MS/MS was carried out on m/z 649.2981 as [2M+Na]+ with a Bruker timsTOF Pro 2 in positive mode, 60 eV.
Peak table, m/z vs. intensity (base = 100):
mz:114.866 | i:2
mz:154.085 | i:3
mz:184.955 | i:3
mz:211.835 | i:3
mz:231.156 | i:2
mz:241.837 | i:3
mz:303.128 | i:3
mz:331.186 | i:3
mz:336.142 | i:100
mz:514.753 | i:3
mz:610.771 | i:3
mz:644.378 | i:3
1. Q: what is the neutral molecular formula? C16H19N5O2
2. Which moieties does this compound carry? benzene ring
3. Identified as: 5-methyl-N-{[(2S,3S)-2-(5-methyl-4H-1,2,4-triazol-3-yl)oxolan-3-yl]methyl}-1,3-benzoxazol-2-amine
4. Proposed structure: Cc1ccc2oc(NCC3CCOC3c3nnc(C)[nH]3)nc2c1
